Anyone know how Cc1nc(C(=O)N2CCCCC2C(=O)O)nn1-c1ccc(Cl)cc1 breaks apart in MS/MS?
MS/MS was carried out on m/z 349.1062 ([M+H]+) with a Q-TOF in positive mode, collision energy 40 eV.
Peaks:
strong (>30%): 220.0281 [C10H7ClN3O+]
medium (5-30%): 151.0064 303.1012 [C15H16ClN4O+] 238.0387
CCS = 183.1
